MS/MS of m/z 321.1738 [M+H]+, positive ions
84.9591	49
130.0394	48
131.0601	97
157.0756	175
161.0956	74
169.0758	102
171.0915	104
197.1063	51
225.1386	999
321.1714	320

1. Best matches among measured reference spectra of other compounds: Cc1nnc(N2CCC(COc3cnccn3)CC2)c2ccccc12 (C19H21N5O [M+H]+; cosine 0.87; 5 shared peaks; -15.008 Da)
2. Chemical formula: C16H24N4OS
3. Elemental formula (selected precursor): C16H25N4OS+
4. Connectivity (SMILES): C(CCNCCCNC(=O)c1nc2ccccc2s1)N(C)C
5. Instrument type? Orbitrap ID-X
6. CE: NCE 45
